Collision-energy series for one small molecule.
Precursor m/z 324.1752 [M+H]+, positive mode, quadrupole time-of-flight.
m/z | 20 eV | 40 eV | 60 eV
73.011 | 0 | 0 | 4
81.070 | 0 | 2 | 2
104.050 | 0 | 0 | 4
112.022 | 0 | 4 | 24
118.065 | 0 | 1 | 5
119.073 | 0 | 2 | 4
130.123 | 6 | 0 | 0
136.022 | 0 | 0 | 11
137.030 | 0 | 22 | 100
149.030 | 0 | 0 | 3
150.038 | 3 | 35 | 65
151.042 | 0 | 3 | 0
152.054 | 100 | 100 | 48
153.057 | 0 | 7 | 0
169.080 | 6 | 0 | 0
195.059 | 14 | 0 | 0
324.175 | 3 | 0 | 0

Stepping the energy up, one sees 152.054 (C8H10NS+) lose its lead to 137.030 (C7H7NS+).
Suggest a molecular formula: C16H25N3O2S. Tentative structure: COCC1(CNC(=O)NC(c2ncc(C)s2)C2CC2)CCC1.
